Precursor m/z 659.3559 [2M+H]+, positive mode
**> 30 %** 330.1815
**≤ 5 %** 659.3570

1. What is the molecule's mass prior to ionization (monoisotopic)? 329.1739
2. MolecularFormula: C18H23N3O3
3. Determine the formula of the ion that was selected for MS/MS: C36H47N6O6+
4. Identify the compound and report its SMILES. O=C(NCCC1CCCCO1)NCc1cc(=O)[nH]c2ccccc12
5. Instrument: Bruker timsTOF Pro 2
6. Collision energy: 20 eV
7. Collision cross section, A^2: 252.2
